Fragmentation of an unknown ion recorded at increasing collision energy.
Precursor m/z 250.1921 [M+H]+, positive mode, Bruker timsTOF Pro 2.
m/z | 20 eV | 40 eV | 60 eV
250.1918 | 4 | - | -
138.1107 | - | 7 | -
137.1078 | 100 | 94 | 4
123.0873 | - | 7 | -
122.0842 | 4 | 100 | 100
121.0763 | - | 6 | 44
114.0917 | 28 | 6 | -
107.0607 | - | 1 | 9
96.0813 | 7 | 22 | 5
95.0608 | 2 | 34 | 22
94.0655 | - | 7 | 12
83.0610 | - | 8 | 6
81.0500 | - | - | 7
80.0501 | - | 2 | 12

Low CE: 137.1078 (C8H13N2+) most intense. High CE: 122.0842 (C7H10N2+) most intense.
1. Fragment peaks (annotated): 137.1078 C8H13N2+, 122.0842 C7H10N2+, 121.0763 C7H9N2+, 114.0917 C6H12NO+, 96.0813 C6H10N+, 94.0655 C6H8N+, 80.0501 C5H6N+
2. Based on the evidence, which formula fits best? C14H23N3O
3. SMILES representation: CC(C)(C)c1n[nH]cc1CN1CC(O)C2(CC2)C1
